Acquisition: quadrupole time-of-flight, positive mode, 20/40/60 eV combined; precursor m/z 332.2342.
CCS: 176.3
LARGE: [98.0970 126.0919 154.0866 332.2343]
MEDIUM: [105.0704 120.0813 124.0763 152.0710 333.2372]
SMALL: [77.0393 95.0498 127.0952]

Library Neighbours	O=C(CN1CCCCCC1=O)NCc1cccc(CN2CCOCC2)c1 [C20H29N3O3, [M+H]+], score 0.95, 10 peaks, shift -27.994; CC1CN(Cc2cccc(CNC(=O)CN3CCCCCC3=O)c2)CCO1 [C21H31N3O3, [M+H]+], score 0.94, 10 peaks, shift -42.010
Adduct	[M+H]+
Neutral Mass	331.2260
Formula	C19H29N3O2
Precursor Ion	C19H30N3O2+
Fragments	154.0866 C8H12NO2+, 126.0919 C7H12NO+, 98.0970 C6H12N+
Diagnostic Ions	77.0393 = phenyl
Rdbe	7
Smiles	C(C(=O)NCc1cccc(CN(C)CC)c1)N1CCCCCC1=O
